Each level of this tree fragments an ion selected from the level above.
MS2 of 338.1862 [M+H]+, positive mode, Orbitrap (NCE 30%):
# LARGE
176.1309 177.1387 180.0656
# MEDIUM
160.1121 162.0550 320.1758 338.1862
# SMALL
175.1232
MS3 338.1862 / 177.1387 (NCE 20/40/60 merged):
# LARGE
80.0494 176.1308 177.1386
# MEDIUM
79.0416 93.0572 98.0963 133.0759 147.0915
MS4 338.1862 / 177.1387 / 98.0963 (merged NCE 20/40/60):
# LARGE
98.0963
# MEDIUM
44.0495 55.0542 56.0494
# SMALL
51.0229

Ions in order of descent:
C20H24N3O2+, minus C9H7NO2 gives C11H17N2+, minus C5H5N gives C6H12N+
FORMULA: C20H23N3O2
SMILES: O=C(c1ccc(C2CC2)[nH]c1=O)N1CCCCCC1c1ccncc1
